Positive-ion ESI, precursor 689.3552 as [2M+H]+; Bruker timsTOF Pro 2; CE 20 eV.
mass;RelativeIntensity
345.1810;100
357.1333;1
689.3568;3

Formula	C19H24N2O4
Fragments	345.1810 C19H25N2O4+
Rdbe	9
